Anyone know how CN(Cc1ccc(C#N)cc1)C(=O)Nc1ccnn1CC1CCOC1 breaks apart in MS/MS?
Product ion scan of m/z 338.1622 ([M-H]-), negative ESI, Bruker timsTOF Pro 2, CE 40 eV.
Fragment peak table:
# mass;Relative
102.0351;100
107.0124;6
130.0539;11
143.0619;3
145.0766;5
192.0782;5
